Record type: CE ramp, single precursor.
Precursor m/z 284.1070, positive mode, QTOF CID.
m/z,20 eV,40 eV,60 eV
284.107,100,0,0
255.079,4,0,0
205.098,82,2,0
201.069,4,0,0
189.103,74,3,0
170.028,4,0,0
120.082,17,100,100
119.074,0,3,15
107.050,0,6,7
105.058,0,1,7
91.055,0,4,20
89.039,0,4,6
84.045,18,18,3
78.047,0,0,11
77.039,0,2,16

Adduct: [M+H]+
Fragments: 189.103 C11H13N2O+; 91.055 C7H7+; 84.045 C4H6NO+; 78.047 C6H6+; 77.039 C6H5+
Formula: C12H17N3O3S
Smiles: CNS(=O)(=O)c1ccc(CNC(=O)N2CCC2)cc1
